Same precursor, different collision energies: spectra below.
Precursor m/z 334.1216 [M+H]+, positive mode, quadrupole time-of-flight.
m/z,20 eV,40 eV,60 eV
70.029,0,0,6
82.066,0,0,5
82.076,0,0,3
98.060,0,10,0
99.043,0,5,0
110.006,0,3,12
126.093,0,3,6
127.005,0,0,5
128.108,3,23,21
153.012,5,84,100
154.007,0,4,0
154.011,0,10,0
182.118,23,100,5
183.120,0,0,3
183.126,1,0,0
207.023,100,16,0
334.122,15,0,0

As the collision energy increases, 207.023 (C9H7N2O2S+) gives way to 153.012 (C6H5N2OS+) as the dominant ion.
FORMULA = C16H19N3O3S
SMILES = O=C(CCn1cnc2sccc2c1=O)N1CCOC2CCCC21
